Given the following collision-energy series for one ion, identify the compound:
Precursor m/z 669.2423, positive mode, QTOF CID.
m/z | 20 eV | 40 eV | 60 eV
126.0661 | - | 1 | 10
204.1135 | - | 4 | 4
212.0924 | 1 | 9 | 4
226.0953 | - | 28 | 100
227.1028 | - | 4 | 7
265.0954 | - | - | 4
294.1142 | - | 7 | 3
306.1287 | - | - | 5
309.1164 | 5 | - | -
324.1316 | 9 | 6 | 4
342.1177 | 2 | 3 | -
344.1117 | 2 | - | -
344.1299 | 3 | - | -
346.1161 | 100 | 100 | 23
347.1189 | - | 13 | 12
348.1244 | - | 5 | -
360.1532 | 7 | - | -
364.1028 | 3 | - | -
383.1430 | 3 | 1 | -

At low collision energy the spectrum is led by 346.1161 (C18H17N3NaO3+); at high energy, 226.0953 (C11H13N3NaO+) takes over.
State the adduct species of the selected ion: [2M+Na]+. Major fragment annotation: 346.1161 C18H17N3NaO3+; 226.0953 C11H13N3NaO+. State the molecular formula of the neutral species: C18H17N3O3. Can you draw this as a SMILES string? CNC(=O)Cn1ccc2ccc(NC(=O)c3ccccc3O)cc21. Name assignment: 2-hydroxy-N-{1-[(methylcarbamoyl)methyl]-1H-indol-6-yl}benzamide.
